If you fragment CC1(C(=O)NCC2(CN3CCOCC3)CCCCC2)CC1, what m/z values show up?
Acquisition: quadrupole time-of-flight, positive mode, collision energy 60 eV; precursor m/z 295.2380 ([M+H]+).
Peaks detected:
67.0552 | 7 (C5H7+) / 70.0661 | 5 (C4H8N+) / 79.0551 | 12 (C6H7+) / 81.0704 | 20 (C6H9+) / 83.0498 | 100 (C5H7O+) / 88.0758 | 12 (C4H10NO+) / 91.0549 | 5 (C7H7+) / 94.0787 | 3 (C7H10+) / 100.0764 | 61 (C5H10NO+) / 107.0862 | 4 (C8H11+) / 109.1017 | 23 (C8H13+) / 196.1711 | 4 (C12H22NO+)
